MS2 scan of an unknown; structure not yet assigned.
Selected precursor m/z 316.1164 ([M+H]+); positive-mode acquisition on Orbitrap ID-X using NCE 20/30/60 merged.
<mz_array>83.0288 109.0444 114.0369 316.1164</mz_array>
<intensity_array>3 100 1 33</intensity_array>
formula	C18H18FNOS
smiles	Fc1ccc(COc2ccccc2C(=S)N2CCCC2)cc1
